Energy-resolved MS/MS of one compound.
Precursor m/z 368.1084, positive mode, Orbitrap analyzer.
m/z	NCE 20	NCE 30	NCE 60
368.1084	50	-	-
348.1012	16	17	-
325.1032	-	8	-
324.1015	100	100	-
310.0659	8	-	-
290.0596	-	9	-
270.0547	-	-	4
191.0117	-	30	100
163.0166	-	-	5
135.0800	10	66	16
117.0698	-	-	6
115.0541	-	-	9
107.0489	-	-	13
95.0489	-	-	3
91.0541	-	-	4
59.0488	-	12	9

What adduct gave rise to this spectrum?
[M+H]+
Proposed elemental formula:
C17H14BF4NO3
Identify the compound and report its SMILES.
CC1(C)OB(O)c2cc(NC(=O)c3ccc(F)cc3C(F)(F)F)ccc21
What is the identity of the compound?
Acoziborole
